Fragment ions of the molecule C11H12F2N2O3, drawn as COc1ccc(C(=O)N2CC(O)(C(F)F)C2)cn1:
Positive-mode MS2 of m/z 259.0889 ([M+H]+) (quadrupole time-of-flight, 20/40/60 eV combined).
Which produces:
108.045, 14; 109.052, 17; 133.040, 8; 138.055, 10; 150.043, 13; 165.066, 31; 259.090, 100
CCS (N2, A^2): 155.5
